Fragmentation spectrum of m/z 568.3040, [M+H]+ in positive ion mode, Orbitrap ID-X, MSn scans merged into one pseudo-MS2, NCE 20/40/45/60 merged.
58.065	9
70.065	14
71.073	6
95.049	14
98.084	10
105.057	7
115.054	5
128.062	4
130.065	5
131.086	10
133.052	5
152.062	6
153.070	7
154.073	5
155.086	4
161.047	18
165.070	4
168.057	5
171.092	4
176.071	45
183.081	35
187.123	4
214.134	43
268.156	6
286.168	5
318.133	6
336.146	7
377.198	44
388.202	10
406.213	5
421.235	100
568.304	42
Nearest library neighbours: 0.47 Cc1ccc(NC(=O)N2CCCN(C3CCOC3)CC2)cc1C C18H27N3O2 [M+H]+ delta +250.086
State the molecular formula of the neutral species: C32H37N7O3
From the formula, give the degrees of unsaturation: 18
Can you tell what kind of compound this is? Piperazines
functional_groups: methoxy; tertiary amine; aniline nitrogen; urea; benzene ring; piperazine; pyrimidine
Molecular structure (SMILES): C1CN(c2ccc(Nc3cc(N(C(=O)Nc4c(C)cccc4C)c4ccc(OC)cc4OC)ncn3)cc2)CCN1C
Which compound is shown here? HG-9-91-01
